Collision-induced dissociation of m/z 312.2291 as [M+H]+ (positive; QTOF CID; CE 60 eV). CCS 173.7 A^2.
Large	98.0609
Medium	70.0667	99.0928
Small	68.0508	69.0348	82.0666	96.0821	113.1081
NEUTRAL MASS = 311.2209
PRECURSOR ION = C16H30N3O3+
DIAGNOSTIC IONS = 70.0667 = pyrrolinium (proline/pyrrolidine immonium)
FORMULA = C16H29N3O3
RDBE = 4
NAME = 1-{2-[4-(2-hydroxy-3,3-dimethylbutyl)piperazin-1-yl]-2-oxoethyl}pyrrolidin-2-one
SMILES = CC(C)(C)C(O)CN1CCN(C(=O)CN2CCCC2=O)CC1
